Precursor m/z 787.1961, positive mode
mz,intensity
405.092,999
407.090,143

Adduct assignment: [2M+Na]+. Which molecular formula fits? C17H22N2O4S2. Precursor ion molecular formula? C34H44N4NaO8S4+. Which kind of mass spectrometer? Bruker timsTOF Pro 2. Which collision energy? 20 eV. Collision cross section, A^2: 265.7.
